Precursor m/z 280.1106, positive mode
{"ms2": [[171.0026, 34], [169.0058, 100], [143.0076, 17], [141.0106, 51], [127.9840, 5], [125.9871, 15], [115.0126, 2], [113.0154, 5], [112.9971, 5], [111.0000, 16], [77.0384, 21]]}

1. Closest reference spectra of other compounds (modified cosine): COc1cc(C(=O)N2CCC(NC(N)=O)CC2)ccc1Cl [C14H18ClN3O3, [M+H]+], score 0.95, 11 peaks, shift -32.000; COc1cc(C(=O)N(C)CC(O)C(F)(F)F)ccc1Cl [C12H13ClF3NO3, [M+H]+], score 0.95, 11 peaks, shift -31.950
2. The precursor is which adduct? [M+H-H2O]+
3. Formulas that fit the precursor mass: C16H15F4N (-0.6 ppm), C11H21FNO5P (-0.8 ppm), C10H17F2N3O5 (+0.9 ppm), C15H20ClNO3 (+2.4 ppm), C10H17F6NO2 (-8.3 ppm); 32 CHNOPSFCl formulas within 10 ppm
4. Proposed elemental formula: C15H20ClNO3
5. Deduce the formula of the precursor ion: C15H19ClNO2+
6. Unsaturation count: 6
7. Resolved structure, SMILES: COc1cc(C(=O)N2CCCC2C(C)(C)O)ccc1Cl
8. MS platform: Bruker timsTOF Pro 2
9. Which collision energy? 40 eV
10. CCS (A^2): 163.8
